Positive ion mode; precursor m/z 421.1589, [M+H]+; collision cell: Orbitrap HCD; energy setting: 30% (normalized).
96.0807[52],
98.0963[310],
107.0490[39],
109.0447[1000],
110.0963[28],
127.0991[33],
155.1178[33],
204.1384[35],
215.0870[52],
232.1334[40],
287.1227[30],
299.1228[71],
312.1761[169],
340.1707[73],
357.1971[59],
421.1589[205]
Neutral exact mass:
420.1519
Candidate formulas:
C21H25FN2O4S (-0.7 ppm), C24H21F5O (+0.9 ppm), C13H29N2O11P (+1.7 ppm), C21H31ClF2S2 (-1.8 ppm); 95 CHNOPSFCl formulas within 5 ppm
Give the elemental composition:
C21H25FN2O4S
Key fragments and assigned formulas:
299.1228 C14H20FN2O2S+; 232.1334 C14H18NO2+; 109.0447 C7H6F+; 98.0963 C6H12N+; 96.0807 C6H10N+
Anything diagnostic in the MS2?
109.0447 = fluorobenzyl
Structural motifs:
amide; sulfonamide; benzene ring; piperidine; aryl fluoride
Translate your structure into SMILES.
c1cccc(OCC(=O)N2CCC(CNS(=O)(=O)Cc3cccc(F)c3)CC2)c1
